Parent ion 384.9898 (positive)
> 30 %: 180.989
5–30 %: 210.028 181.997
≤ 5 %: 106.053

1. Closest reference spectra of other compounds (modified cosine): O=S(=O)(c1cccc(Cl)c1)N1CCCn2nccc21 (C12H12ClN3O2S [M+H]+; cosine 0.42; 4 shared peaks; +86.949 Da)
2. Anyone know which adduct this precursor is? [M+H]+
3. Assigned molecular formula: C15H13ClN2O2S3
4. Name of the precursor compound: 2-CHLORO-N-[2-(ETHYLSULFANYL)-1,3-BENZOTHIAZOL-6-YL]BENZENE-1-SULFONAMIDE
5. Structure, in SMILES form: CCSc1nc2ccc(NS(=O)(=O)c3ccccc3Cl)cc2s1
6. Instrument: Orbitrap ID-X
7. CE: NCE 60%
